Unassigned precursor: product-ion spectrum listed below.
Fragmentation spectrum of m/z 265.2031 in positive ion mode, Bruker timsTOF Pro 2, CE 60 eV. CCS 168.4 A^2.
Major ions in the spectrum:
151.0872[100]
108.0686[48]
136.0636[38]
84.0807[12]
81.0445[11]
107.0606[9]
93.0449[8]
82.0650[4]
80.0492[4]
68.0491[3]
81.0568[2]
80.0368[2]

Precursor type [M+H]+; M(neutral) = 265.2031 - 1.0073 = 264.1958 Da.
Mass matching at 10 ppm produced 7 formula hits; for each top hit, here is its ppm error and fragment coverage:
C11H25FN4O2 -1.3 ppm, 7%
C14H24N4O +3.1 ppm, 92%
C7H21FN10 +8.9 ppm, 28%
Formula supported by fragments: C14H24N4O, +3.1 ppm, RDBE 5.
Fragment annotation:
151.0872 C8H11N2O+, loss of C6H14N2
136.0636 C7H8N2O+, loss of C7H17N2
108.0686 C6H8N2+, loss of C8H17N2O
84.0807 C5H10N+, loss of C9H15N3O; tetrahydropyridinium (piperidine type)
81.0445 C4H5N2+, loss of C10H20N2O
Fragmentation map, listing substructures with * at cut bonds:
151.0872 *C(=O)c1cc(C(C)C)n(C)n1
81.0445 *c1cc(*)n(C)n1
These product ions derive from C(=O)(c1cc(C(C)C)n(C)n1)N1CCCC(NC)C1, molecular formula C14H24N4O.
